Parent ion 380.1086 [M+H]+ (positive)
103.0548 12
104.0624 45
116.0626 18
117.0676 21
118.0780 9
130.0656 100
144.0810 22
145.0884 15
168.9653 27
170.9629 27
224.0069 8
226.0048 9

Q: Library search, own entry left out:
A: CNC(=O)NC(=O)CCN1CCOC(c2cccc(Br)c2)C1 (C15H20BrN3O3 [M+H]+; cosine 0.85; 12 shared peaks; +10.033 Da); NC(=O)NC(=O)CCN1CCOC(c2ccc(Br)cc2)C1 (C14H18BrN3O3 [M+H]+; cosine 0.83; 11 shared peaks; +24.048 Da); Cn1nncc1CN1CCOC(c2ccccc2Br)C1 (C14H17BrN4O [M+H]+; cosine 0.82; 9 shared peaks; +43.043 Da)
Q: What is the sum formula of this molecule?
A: C16H22BrN5O
Q: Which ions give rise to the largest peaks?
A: 168.9653 C7H6Br+, 145.0884 C10H11N+, 144.0810 C10H10N+, 130.0656 C9H8N+, 118.0780 C9H10+, 116.0626 C9H8+, 104.0624 C8H8+, 103.0548 C8H7+
Q: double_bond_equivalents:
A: 8
Q: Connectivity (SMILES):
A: c1cc(C2CN(Cc3nnnn3CCCC)CCO2)ccc1Br
Q: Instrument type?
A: Bruker timsTOF Pro 2
Q: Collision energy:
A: 60 eV
Q: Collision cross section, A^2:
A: 191.1
